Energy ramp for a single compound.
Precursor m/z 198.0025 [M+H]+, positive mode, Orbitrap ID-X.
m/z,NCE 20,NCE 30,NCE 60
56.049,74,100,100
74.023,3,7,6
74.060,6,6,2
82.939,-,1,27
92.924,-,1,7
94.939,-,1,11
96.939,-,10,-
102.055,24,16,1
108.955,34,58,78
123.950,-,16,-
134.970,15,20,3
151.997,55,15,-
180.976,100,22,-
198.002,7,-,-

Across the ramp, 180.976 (C5H9O2Se+) is the base peak at the low end and 56.049 (C3H6N+) at the high end.
Formula: C5H11NO2Se
Q: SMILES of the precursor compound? C[Se]CCC(N)C(=O)O
Which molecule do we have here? L-selenomethionine
In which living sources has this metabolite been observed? Homo sapiens, Allium sativum
